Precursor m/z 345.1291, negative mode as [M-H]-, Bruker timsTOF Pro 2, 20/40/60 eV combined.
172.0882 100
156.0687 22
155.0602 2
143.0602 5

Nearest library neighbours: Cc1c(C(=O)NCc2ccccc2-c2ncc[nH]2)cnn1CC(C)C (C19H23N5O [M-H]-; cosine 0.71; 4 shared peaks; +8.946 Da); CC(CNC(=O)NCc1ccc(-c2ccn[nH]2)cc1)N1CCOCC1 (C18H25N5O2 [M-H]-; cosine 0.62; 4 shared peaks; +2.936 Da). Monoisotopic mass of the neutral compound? 346.1354. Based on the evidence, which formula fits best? C16H16F2N6O. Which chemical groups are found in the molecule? urea, benzene ring, imidazole, pyrazole. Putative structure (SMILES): c1ccc(-c2cnc(CNC(=O)Nc3ccn(CC(F)F)n3)[nH]2)cc1.
